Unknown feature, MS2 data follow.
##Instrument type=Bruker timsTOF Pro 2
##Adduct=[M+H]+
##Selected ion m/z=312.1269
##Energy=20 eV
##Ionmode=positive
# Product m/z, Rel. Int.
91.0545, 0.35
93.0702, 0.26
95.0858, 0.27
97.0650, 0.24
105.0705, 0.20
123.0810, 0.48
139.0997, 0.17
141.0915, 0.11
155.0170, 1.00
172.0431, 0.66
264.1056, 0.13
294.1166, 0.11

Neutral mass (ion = [M+H]+): 312.1269 - 1.0073 = 311.1196 Da.
Taking C15H21NO4S from the 35 candidates at 10 ppm (+1.6 ppm error, RDBE 6).
Main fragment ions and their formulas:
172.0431 C7H10NO2S+, loss of C8H12O2
155.0170 C7H7O2S+, loss of C8H15NO2
123.0810 C8H11O+, loss of C7H11NO3S
95.0858 C7H11+, loss of C8H11NO4S
91.0545 C7H7+, loss of C8H15NO4S
Interpreted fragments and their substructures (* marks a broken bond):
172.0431 *NS(=O)(=O)c1cccc(C)c1
155.0170 *S(=O)(=O)c1cccc(C)c1
123.0810 *C1CC(*)C12CCOCC2
91.0545 *c1cccc(C)c1
The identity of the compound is Cc1cccc(S(=O)(=O)NC2CC(O)C23CCOCC3)c1, formula C15H21NO4S.
